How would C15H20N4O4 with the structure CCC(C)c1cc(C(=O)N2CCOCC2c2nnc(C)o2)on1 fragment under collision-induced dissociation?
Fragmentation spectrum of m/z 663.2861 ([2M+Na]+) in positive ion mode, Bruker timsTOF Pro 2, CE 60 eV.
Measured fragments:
108.0457 6 C6H6NO+
192.0754 43 C7H11N3NaO2+
193.0982 3
237.1216 6
287.0752 37 C11H12N4NaO4+
343.1375 100 C15H20N4NaO4+
CCS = 249.6
